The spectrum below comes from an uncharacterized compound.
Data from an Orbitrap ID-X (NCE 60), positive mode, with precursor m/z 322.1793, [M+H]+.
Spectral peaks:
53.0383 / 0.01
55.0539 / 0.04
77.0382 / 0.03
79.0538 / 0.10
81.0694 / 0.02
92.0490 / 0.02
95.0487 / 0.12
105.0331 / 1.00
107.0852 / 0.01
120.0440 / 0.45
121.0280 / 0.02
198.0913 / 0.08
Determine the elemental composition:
C21H23NO2
Assigned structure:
c1cccc(C(=O)c2ccc(NC(=O)CCC3CCCC3)cc2)c1
